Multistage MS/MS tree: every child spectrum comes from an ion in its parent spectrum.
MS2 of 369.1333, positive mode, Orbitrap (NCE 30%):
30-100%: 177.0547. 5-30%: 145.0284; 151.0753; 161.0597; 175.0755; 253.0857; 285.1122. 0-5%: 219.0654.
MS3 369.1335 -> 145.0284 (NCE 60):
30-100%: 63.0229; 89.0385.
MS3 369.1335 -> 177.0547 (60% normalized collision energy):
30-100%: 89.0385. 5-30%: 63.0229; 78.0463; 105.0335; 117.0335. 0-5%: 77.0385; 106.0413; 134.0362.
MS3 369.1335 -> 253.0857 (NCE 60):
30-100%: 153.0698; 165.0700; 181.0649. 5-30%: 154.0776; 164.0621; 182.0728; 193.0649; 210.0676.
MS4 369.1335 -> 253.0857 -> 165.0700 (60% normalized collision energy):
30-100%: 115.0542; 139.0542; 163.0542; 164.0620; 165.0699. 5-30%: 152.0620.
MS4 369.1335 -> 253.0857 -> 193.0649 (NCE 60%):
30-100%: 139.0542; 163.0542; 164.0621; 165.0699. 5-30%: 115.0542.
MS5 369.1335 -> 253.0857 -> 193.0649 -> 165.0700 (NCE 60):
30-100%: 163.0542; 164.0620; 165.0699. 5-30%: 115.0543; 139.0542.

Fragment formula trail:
C21H21O6+ -(C12H16O4)-> C9H5O2+
C21H21O6+ -(C11H12O3)-> C10H9O3+
{"adduct": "[M+H]+", "formula": "C21H20O6", "class": "Phenylpropanoids and polyketides > Diarylheptanoids > Linear diarylheptanoids", "np_class": "Shikimates and Phenylpropanoids > Diarylheptanoids > Linear diarylheptanoids", "smiles": "COc1cc(C=CC(=O)C=C(O)C=Cc2ccc(O)c(OC)c2)ccc1O", "name": "(1E,4Z,6E)-5-hydroxy-1,7-bis(4-hydroxy-3-methoxyphenyl)hepta-1,4,6-trien-3-one"}
